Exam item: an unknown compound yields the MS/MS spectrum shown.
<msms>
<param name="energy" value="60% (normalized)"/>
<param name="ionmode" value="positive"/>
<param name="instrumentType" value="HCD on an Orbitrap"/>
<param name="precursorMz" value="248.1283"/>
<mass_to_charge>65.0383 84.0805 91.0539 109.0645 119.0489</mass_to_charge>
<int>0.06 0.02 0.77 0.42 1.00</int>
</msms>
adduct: [M+H]+
neutral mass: 247.1208
precursor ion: C14H18NO3+
fragments: 119.0489 C8H7O+; 91.0539 C7H7+; 65.0383 C5H5+
formula: C14H17NO3
rdbe: 7
groups: carboxylic acid; amide; benzene ring; piperidine
smiles: c1cc(C(=O)N2CCCC(C(=O)O)C2)ccc1C
